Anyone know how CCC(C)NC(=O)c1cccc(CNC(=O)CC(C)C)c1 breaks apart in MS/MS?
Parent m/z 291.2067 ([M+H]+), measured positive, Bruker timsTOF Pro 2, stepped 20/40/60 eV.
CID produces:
strong (>30%): 218.1183
medium (5-30%): 77.0386 91.0543 106.0656 119.0495 134.0606 291.2072
weak (<5%): 79.0544 116.0496 190.1233
Ion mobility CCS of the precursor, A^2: 174.1
